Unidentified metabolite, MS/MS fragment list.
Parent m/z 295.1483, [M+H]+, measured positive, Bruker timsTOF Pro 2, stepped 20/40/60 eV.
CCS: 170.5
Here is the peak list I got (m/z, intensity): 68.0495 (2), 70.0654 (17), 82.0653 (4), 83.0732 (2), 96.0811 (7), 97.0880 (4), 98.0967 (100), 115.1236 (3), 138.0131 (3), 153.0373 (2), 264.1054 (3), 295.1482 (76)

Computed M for [M+H]+: 295.1483 - 1.0073 = 294.1410
Formula: C15H22N2O2S, +2.8 ppm, RDBE 6 (one of 24 candidates at 10 ppm).
Major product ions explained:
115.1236 C6H15N2+, loss of C9H8O2S
98.0967 C6H12N+, loss of C9H11NO2S
97.0880 C6H11N+, loss of C9H12NO2S
96.0811 C6H10N+, loss of C9H13NO2S
82.0653 C5H8N+, loss of C10H15NO2S
70.0654 C4H8N+, loss of C11H15NO2S
Structural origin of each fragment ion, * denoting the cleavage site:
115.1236 *NC1CCCN(C)C1
98.0967 *C1CCCN(C)C1
97.0880 *C1CCCN(C)C1
96.0811 *C1CCCN(C)C1
Top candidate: 2-[(3-methoxyphenyl)sulfanyl]-N-(1-methylpiperidin-3-yl)acetamide, C15H22N2O2S, SMILES COc1cccc(SCC(=O)NC2CCCN(C)C2)c1
